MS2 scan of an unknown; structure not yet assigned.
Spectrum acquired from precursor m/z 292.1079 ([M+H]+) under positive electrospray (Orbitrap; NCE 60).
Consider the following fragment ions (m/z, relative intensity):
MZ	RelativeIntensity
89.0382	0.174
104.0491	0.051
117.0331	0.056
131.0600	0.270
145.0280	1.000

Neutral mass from [M+H]+: 292.1079 - 1.0073 = 291.1006 Da.
Only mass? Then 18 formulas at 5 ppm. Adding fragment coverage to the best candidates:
C17H13N3O2 -0.5 ppm, 100%
C8H15FN7O2P -0.9 ppm, 100%
C14H14FN3O3 -4.5 ppm, 100%
Coverage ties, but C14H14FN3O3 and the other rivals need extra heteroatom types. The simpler C17H13N3O2 is right (-0.5 ppm; RDBE 13).
Working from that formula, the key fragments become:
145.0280 C9H5O2+, loss of C8H9N3
131.0600 C8H7N2+, loss of C9H7NO2
117.0331 C8H5O+, loss of C9H9N3O
89.0382 C7H5+, loss of C10H9N3O2
Suggested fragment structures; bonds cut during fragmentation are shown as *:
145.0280 *C(=O)c1coc2ccccc12
131.0600 *Cc1nc2ccccc2[nH]1
117.0331 *c1coc2ccccc12
Conclusion: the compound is O=C(NCc1nc2ccccc2[nH]1)c1coc2ccccc12, formula C17H13N3O2.
